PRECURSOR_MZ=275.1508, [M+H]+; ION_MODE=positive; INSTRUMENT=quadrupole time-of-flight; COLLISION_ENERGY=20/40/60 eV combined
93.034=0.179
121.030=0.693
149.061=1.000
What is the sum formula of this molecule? C14H18N4O2. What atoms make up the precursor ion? C14H19N4O2+. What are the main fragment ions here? 149.061 C9H9O2+, 121.030 C7H5O2+, 93.034 C6H5O+. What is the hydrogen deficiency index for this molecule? 8. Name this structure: 4-ethoxy-N-methyl-N-[(1-methyl-1H-1,2,4-triazol-5-yl)methyl]benzamide. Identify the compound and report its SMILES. CCOc1ccc(C(=O)N(C)Cc2ncnn2C)cc1.
